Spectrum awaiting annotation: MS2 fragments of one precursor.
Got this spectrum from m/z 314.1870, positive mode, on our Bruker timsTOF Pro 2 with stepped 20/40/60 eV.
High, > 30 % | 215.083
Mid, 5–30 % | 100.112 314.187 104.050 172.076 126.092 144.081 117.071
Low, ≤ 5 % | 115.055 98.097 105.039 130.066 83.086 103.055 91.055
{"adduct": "[M+H]+", "formula": "C18H23N3O2", "smiles": "O=C(NCCc1coc(-c2ccccc2)n1)N1CCCCCC1"}
